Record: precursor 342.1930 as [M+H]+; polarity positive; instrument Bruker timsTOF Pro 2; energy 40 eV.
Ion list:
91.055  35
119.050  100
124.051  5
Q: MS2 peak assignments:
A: 124.051 C5H6N3O+, 119.050 C8H7O+, 91.055 C7H7+
Q: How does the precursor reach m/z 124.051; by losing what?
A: C13H18N2O
Q: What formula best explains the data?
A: C18H23N5O2
Q: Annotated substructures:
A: amide; urea; benzene ring; piperidine; pyrazole
Q: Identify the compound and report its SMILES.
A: Cc1ccccc1C(=O)NC1CCN(C(=O)Nc2cnn(C)c2)CC1
